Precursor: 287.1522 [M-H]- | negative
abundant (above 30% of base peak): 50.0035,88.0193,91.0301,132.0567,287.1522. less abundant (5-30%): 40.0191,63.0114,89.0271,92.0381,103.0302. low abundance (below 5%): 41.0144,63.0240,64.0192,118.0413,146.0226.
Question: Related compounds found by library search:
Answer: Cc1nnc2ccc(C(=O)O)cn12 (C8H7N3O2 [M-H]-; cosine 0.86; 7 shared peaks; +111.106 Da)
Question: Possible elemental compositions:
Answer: C8H20N10S (+0.6 ppm), C12H21FN4O3 (-1.0 ppm), C13H25N2O3P (-2.8 ppm), C15H20N4O2 (+3.0 ppm); 9 CHNOPSFCl formulas within 5 ppm
Question: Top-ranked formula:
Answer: C15H20N4O2
Question: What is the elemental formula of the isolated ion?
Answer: C15H19N4O2-
Question: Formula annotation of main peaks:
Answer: 132.0567 C7H6N3-; 103.0302 C6H3N2-; 63.0114 C4HN-; 50.0035 C3N-; 40.0191 C2H2N-
Question: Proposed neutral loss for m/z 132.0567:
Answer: C8H13NO2
Question: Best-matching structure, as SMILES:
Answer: Cc1nnc2ccc(C(=O)NC3CCOC(C)(C)C3)cn12
Question: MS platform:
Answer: Orbitrap ID-X, MSn scans merged into one pseudo-MS2
Question: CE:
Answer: stepped or merged NCE 20/40/45/60
